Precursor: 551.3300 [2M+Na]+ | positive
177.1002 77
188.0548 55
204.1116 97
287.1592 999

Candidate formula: C12H20N6O
Precursor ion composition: C24H40N12NaO2+
Which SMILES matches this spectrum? CCC1CCCN1C(=O)NCc1nnnn1C1CC1
Instrument: Bruker timsTOF Pro 2
Energy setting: 40 eV
Collision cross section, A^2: 229.8
